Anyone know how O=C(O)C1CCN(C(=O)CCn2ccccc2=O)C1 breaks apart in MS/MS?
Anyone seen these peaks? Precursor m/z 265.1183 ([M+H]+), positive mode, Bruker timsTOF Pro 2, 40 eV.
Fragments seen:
LARGE: 170.082 [C8H12NO3+], 116.072 [C5H10NO2+], 110.061 [C6H8NO+], 98.061 [C5H8NO+], 96.046 [C5H6NO+]
MEDIUM: 152.071 [C8H10NO2+], 150.056 [C8H8NO2+], 78.035 [C5H4N+], 70.066 [C4H8N+]
SMALL: 124.076 [C7H10NO+]
CCS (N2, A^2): 157.6
